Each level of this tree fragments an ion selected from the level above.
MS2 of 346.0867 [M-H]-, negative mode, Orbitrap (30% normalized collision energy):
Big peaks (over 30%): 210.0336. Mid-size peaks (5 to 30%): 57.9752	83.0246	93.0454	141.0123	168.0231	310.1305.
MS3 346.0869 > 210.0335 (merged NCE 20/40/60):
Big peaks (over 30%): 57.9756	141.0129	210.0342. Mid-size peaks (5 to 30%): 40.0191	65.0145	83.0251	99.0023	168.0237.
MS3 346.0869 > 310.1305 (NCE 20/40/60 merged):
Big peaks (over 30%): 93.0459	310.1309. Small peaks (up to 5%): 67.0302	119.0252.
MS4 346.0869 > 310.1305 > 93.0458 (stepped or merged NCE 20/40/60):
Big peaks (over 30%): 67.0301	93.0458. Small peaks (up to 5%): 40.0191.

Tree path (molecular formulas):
C16H16N3O4S- -(C8H8O2)-> C8H8N3O2S-
Identify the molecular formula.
C16H17N3O4S
Report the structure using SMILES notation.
COc1ccc2c(c1)OCCN(C(=O)c1csc(NC(C)=O)n1)C2
